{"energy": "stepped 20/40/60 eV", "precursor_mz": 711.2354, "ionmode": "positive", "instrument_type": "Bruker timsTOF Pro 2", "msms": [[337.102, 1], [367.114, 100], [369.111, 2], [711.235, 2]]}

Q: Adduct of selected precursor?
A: [2M+Na]+
Q: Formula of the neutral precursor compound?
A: C15H24N2O3S2
Q: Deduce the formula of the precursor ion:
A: C30H48N4NaO6S4+
